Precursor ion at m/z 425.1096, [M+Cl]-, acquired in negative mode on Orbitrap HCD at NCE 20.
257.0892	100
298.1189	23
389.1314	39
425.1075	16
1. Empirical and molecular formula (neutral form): C15H18N8O5
2. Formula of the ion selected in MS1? C15H18ClN8O5-
3. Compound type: Nucleosides, nucleotides, and analogues / Purine nucleosides
4. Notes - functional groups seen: amide; alcohol; imidazole; pyrazole; pyrimidine
5. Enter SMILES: CNC(=O)c1cnn(-c2nc(N)c3ncn(C4OC(CO)C(O)C4O)c3n2)c1
6. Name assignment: Regadenoson
